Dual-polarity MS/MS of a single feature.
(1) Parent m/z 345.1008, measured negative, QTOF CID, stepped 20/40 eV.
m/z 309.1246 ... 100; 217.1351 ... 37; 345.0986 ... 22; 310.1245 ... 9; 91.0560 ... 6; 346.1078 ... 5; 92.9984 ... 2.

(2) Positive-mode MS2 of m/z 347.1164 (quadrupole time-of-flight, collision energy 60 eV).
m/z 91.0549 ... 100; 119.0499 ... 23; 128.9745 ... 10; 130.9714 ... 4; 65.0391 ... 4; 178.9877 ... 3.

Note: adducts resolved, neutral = 346.1081 from 345.1008 as [M-H]-, 346.1091 from 347.1164 as [M+H]+.
- Molecular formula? C18H19ClN2O3
- Major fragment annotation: from the [M-H]- precursor, 309.1246 C18H17N2O3-; 217.1351 C13H17N2O-; 91.0560 C7H7-
- Best-matching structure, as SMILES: c1(C)ccccc1C(=O)NC1CCN(C(=O)c2ccc(Cl)o2)CC1
- What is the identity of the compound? N-[1-(5-chlorofuran-2-carbonyl)piperidin-4-yl]-2-methylbenzamide
